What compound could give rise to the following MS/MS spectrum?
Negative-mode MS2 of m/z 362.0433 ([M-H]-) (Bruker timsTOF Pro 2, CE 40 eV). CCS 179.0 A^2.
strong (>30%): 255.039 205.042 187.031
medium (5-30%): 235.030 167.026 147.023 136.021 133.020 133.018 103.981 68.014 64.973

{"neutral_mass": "363.0501", "precursor_ion": "C13H11F3N3O4S-", "fragments": "255.039 C11H6F3N2O2-, 205.042 C10H6FN2O2-, 187.031 C10H4FN2O-", "formula": "C13H12F3N3O4S", "rdbe": "8", "groups": "sulfonamide; benzene ring; aryl fluoride", "smiles": "o1nc(-c2cc(OC(F)F)ccc2F)nc1C1CCN(C)S1(=O)=O", "name": "5-{3-[5-(difluoromethoxy)-2-fluorophenyl]-1,2,4-oxadiazol-5-yl}-2-methyl-1lambda6,2-thiazolidine-1,1-dione"}
